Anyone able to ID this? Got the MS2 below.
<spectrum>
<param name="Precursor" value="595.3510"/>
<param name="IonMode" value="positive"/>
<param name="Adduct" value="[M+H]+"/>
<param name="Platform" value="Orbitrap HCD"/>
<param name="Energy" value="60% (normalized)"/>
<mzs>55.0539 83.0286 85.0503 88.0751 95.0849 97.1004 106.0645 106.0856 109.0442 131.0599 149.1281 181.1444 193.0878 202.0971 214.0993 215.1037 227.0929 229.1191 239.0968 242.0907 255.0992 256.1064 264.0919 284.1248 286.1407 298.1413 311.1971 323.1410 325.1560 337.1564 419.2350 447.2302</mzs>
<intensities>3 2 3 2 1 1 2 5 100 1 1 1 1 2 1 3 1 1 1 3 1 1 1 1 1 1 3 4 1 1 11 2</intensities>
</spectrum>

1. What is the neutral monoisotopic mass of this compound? 594.3442
2. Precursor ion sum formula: C31H44FN8O3+
3. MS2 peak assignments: 419.2350 C24H28FN6+, 109.0442 C7H6F+, 106.0856 C4H12NO2+
4. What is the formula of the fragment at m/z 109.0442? C7H6F+
5. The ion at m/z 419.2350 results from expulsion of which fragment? C7H16N2O3
6. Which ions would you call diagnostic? 109.0442 = fluorobenzyl
7. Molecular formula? C31H43FN8O3
8. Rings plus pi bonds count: 14
9. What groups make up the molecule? amide, primary amine, aniline nitrogen, benzene ring, aryl fluoride
10. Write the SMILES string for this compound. NCCOCCOCCNC(=O)Cc1ccc(Nc2nc(NCc3ccc(F)cc3)nc(NCC3CCCCC3)n2)cc1
11. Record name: AP-III-a4
